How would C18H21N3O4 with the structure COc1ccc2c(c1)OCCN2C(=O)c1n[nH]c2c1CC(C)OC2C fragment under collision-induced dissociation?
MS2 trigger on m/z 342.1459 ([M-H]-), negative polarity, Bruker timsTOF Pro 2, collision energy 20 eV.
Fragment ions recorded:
149.012 : 5%; 149.048 : 4% = C8H7NO2-; 149.072 : 7% = C8H9N2O-; 164.035 : 9% = C8H6NO3-; 164.072 : 37% = C9H10NO2-; 193.098 : 15% = C10H13N2O2-; 268.110 : 47% = C15H14N3O2-; 283.133 : 13%; 298.119 : 2% = C16H16N3O3-; 298.156 : 4% = C17H20N3O2-; 327.123 : 5% = C17H17N3O4-; 342.146 : 100% = C18H20N3O4-
Ion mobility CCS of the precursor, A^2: 188.8
